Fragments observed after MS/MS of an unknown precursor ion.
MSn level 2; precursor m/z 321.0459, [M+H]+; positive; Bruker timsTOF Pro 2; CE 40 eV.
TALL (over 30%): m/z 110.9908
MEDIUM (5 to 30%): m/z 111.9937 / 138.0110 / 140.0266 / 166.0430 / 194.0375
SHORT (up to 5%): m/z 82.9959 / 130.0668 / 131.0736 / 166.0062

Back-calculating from [M+H]+, 321.0459 - 1.0073 yields a neutral mass of 320.0386 Da.
The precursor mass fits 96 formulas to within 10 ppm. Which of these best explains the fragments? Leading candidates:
C15H13ClN2O2S 0.0 ppm, 100%
C7H8F4N4O6 +2.0 ppm, 100%
C10H14Cl2N6S +2.7 ppm, 100%
NOTE: C15H13ClN2O2S and C7H8F4N4O6 tie on coverage -> reporting C15H13ClN2O2S (0.0 ppm, RDBE 10)
Explaining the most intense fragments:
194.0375 C10H9ClNO+, loss of C5H5NOS
166.0430 C9H9ClN+, loss of C6H5NO2S
140.0266 C7H7ClN+, loss of C8H7NO2S
138.0110 C7H5ClN+, loss of C8H9NO2S
130.0668 C9H8N+, loss of C6H6ClNO2S
110.9908 C5H3OS+, loss of C10H11ClN2O
82.9959 C4H3S+, loss of C11H11ClN2O2
Record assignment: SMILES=O=C(NC1CCN(c2ccccc2Cl)C1=O)c1ccsc1; formula=C15H13ClN2O2S
Spatial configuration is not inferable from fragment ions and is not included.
